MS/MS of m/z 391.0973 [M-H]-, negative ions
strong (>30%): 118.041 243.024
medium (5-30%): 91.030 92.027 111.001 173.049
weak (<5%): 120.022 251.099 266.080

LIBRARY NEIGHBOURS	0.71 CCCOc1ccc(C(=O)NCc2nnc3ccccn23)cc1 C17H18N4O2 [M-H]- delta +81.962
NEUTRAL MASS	392.1040
CANDIDATE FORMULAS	C10H19ClF6N4O3 (-1.0 ppm), C21H17ClN4O2 (+1.5 ppm), C11H18ClFN10OS (-3.2 ppm); 178 CHNOPSFCl formulas within 10 ppm
FORMULA	C21H17ClN4O2
RDBE	15
SMILES	O=C(NCc1nnc2ccccn12)c1ccccc1OCc1ccc(Cl)cc1
INSTRUMENT	Bruker timsTOF Pro 2
COLLISION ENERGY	40 eV
CCS	190.4
